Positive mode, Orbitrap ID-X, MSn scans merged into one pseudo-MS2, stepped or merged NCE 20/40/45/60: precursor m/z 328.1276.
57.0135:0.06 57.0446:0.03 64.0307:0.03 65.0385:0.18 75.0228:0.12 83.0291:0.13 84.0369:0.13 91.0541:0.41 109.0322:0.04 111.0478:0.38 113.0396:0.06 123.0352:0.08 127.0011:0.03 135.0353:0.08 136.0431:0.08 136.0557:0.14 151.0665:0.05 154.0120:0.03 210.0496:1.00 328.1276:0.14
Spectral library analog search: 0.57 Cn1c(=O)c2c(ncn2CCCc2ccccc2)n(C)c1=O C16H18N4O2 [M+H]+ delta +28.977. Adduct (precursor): [M+H]+. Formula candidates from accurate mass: C18H18FN3S (-0.7 ppm), C10H22N3O7P (+2.4 ppm), C9H21N5O6S (-2.8 ppm), C14H27Cl2NOS (+3.9 ppm); 29 CHNOPSFCl formulas within 5 ppm. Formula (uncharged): C18H18FN3S. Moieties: thioether; benzene ring; aryl fluoride. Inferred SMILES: c1(CCCSc2nnc(C)n2-c2ccc(F)cc2)ccccc1. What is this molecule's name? 4-(4-fluorophenyl)-5-methyl-4H-1,2,4-triazol-3-yl 3-phenylpropyl sulfide.
